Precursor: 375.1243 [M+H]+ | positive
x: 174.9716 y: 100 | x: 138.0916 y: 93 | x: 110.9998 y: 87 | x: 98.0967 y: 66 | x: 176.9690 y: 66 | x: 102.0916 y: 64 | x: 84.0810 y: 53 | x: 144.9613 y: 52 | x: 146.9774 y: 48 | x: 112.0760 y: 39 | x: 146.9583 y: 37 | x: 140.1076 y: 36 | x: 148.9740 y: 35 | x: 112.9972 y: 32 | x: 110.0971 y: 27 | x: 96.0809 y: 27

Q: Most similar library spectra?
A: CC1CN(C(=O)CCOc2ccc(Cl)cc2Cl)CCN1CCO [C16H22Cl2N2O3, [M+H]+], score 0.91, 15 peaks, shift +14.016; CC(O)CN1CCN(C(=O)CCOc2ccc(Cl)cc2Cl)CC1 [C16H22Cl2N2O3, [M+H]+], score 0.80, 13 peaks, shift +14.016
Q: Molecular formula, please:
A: C17H24Cl2N2O3
Q: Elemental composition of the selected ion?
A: C17H25Cl2N2O3+
Q: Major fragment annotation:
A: 174.9716 C7H5Cl2O+; 146.9774 C6H5Cl2+; 144.9613 C6H3Cl2+; 138.0916 C8H12NO+; 110.9998 C6H4Cl+; 102.0916 C5H12NO+; 98.0967 C6H12N+; 84.0810 C5H10N+
Q: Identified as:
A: 3-(2,4-dichlorophenoxy)-1-[(3R,5S)-4-(2-hydroxyethyl)-3,5-dimethylpiperazin-1-yl]propan-1-one
Q: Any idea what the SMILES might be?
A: CC1CN(C(=O)CCOc2ccc(Cl)cc2Cl)CC(C)N1CCO
Q: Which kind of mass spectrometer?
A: Bruker timsTOF Pro 2
Q: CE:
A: 60 eV
Q: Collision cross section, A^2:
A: 182.7
